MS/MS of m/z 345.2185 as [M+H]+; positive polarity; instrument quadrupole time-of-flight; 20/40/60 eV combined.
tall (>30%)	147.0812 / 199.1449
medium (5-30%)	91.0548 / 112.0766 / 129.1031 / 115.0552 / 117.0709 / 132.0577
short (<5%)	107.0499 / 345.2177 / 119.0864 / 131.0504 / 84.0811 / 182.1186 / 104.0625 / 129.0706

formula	C20H28N2O3
smiles	COc1cccc2c1CCC2NC(=O)C1CCN(C(=O)C(C)C)CC1
